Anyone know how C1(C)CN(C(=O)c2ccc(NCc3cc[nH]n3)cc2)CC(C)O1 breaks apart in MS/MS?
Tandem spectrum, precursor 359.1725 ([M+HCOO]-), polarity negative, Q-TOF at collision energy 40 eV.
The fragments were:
>30%: m/z 233.131 233.126
5-30%: m/z 233.139
CCS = 194.3
